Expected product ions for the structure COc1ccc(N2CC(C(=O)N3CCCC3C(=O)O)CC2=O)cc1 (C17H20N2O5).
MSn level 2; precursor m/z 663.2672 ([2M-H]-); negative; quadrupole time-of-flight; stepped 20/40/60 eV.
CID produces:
114.055  8, 152.072  11, 188.072  10, 287.140  5, 331.130  100
Collision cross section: 252.1
